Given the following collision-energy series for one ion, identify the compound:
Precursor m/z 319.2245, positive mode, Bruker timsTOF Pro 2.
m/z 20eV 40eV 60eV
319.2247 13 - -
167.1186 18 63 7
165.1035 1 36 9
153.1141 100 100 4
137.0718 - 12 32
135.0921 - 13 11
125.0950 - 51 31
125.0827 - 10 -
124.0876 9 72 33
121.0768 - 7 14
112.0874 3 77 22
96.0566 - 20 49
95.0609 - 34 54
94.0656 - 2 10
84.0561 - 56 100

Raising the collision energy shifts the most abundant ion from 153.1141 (C7H13N4+) to 84.0561 (C3H6N3+).
Ionized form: [M+H]+. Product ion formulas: 167.1186 C9H15N2O+; 165.1035 C9H13N2O+; 153.1141 C7H13N4+; 137.0718 C7H9N2O+; 135.0921 C8H11N2+; 125.0827 C5H9N4+; 124.0876 C6H10N3+; 121.0768 C7H9N2+. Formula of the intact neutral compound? C16H26N6O. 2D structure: CCn1nnc(C)c1CNCC1CCCOC1c1cnn(C)c1.
